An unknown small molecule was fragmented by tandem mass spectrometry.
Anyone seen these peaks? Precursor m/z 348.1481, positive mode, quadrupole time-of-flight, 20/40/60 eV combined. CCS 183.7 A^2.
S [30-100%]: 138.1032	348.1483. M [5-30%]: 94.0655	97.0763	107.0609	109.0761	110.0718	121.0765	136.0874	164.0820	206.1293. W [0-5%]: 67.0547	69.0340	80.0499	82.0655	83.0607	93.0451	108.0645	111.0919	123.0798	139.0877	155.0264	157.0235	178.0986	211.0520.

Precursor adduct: [M+H]+. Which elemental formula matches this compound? C18H22ClN3O2. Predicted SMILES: Cc1cc(OCCCC(=O)Nc2c3c(nn2C)CCC3)ccc1Cl.
